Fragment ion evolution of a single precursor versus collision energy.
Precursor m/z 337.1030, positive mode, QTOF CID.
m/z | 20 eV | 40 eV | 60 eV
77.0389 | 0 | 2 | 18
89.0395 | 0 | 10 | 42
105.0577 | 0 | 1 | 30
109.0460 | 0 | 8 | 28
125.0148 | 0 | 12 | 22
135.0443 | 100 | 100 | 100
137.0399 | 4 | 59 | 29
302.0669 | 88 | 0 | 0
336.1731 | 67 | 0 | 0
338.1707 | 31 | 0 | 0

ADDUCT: [M+NH4]+
FRAGMENTS: 302.0669 C13H14F2NO3S+; 135.0443 C8H7O2+; 105.0577 C7H7N+; 77.0389 C6H5+
FORMULA: C13H15F2NO4S
SMILES: O=C(O)c1cccc(CNS(=O)(=O)CC2CC(F)(F)C2)c1
